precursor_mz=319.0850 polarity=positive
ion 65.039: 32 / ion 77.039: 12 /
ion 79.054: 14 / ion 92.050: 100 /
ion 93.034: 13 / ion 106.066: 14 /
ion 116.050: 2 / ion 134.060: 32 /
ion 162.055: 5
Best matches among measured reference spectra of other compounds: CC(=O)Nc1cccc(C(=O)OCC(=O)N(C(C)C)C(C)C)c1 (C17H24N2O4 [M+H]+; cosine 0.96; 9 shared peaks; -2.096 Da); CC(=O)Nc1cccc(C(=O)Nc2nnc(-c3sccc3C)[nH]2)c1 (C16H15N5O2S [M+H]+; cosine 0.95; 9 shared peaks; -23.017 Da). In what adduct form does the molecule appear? [M+H]+. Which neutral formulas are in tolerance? C9H14F4N4O2S (+1.1 ppm), C16H15ClN2O3 (+1.9 ppm), C8H19ClN4O5S (+3.9 ppm), C10H17ClF2N2O5 (-5.3 ppm), C11H15FN4O4S (-6.5 ppm); 75 CHNOPSFCl formulas within 10 ppm. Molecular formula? C16H15ClN2O3. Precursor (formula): C16H16ClN2O3+. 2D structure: COc1ccc(Cl)cc1NC(=O)c1cccc(NC(C)=O)c1. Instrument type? Bruker timsTOF Pro 2. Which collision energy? 60 eV. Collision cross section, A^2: 174.4.
